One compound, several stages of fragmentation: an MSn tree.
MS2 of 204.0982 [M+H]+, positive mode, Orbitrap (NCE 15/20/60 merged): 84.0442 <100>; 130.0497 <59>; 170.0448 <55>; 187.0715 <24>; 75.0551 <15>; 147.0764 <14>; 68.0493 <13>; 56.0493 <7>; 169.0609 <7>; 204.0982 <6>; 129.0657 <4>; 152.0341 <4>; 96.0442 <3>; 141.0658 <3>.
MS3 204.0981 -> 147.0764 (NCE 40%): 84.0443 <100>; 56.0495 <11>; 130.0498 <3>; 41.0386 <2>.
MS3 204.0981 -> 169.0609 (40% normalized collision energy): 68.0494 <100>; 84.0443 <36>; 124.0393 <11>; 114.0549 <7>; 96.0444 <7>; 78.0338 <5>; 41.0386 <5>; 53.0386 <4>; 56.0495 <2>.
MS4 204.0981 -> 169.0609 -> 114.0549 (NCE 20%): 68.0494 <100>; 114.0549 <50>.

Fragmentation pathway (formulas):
C7H14N3O4+ -(C2H3NO)-> C5H11N2O3+
C7H14N3O4+ -(H5NO)-> C7H9N2O3+ -(C2HNO)-> C5H8NO2+
Formula: C7H13N3O4
Smiles: NCC(=O)NC(CCC(N)=O)C(=O)O
Name: Glycyl-l-glutamine
